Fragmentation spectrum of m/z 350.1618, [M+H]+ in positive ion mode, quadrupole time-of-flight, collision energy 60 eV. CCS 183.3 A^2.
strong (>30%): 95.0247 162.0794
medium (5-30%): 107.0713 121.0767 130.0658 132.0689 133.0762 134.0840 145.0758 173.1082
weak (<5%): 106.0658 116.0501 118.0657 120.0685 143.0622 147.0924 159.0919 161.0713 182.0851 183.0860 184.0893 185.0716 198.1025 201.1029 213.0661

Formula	C19H19N5O2
Smiles	N#CCC1(CN2C(=O)CCc3cc(NC(=O)c4cn[nH]c4)ccc32)CC1
Name	N-(1-{[1-(cyanomethyl)cyclopropyl]methyl}-2-oxo-1,2,3,4-tetrahydroquinolin-6-yl)-1H-pyrazole-4-carboxamide
